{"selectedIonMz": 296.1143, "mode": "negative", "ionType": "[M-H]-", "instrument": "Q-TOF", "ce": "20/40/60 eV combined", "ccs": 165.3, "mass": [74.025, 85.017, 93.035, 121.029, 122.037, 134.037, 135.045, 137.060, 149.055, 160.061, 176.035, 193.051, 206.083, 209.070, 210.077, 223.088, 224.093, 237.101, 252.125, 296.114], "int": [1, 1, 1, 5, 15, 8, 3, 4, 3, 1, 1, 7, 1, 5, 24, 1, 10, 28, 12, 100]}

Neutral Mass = 297.1212
Precursor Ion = C14H18NO6-
Fragments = 237.101 C12H15NO4-; 210.077 C10H12NO4-; 122.037 C7H6O2-
Formula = C14H19NO6
Rdbe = 6
Groups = carboxylic acid; amide; phenol; methoxy; benzene ring
Smiles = Oc1ccc(CC(NC(=O)COCC)C(=O)O)cc1OC
Name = 2-(2-ethoxyacetamido)-3-(4-hydroxy-3-methoxyphenyl)propanoic acid
